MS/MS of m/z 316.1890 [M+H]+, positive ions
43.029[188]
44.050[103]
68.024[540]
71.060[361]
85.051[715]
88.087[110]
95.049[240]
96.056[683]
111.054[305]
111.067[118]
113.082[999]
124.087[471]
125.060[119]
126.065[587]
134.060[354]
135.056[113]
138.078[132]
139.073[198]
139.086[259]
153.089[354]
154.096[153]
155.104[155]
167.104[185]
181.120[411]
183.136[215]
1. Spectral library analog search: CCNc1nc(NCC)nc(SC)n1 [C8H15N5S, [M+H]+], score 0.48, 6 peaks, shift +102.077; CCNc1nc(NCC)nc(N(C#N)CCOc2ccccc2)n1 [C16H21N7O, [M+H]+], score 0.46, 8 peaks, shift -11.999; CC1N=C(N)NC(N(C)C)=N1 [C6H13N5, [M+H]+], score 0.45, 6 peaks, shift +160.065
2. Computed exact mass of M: 315.1808
3. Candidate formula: C15H21N7O
4. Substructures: methoxy; benzene ring
5. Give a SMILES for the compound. CCNc1nc(NCC)nc(NN=Cc2ccc(OC)cc2)n1
6. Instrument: Orbitrap ID-X
7. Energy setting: NCE 60%
